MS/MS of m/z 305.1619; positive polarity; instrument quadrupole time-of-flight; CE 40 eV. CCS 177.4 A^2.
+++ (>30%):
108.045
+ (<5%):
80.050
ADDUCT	[M+H]+
FORMULA	C15H20N4O3
PRECURSOR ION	C15H21N4O3+
FRAGMENTS	108.045 C6H6NO+
RDBE	8
SMILES	C1(CNC(=O)c2ccn(C)c2)CC(c2nc(C)no2)CC1O
